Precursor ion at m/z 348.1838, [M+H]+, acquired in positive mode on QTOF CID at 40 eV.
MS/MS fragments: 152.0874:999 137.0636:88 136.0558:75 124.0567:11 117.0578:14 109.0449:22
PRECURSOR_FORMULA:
C17H23FN5O2+
m/z 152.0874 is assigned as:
C9H11FN+
Which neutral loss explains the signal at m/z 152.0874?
C8H12N4O2
What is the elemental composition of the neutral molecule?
C17H22FN5O2
Top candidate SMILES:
CN(C)c1ccc(F)cc1CN1CCCC(n2cc(C(=O)O)nn2)C1
Identify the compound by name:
1-(1-{[2-(dimethylamino)-5-fluorophenyl]methyl}piperidin-3-yl)-1H-1,2,3-triazole-4-carboxylic acid
